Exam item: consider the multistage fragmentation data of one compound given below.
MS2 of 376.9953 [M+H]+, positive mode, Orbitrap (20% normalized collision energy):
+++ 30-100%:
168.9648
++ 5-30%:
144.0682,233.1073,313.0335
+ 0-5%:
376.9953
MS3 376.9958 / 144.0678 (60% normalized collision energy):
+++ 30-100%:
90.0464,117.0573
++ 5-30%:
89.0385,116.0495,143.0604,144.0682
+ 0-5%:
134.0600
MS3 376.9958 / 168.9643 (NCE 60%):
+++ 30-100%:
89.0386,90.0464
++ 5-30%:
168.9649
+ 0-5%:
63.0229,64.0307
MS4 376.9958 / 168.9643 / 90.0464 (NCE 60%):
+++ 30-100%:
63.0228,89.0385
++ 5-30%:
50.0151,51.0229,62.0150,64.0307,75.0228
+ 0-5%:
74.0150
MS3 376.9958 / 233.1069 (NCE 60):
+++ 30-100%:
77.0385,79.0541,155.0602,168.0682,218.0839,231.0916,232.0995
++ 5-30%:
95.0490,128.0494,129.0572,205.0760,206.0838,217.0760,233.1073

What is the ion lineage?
C16H14BrN2O2S+, minus C7H6BrO2S gives C9H8N2+
C16H14BrN2O2S+, minus C9H8N2O2S gives C7H6Br+, minus Br gives C7H6+
Q: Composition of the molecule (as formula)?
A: C16H13BrN2O2S
Q: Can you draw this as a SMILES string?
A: c1cnc2c(NS(=O)(=O)Cc3ccc(Br)cc3)cccc2c1
